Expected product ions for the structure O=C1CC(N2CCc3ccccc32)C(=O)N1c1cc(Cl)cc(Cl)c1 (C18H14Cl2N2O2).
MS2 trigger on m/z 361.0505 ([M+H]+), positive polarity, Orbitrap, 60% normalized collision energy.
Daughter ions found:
strong (>30%): 118.0648 119.0726
medium (5-30%): 130.0649
weak (<5%): 172.0755
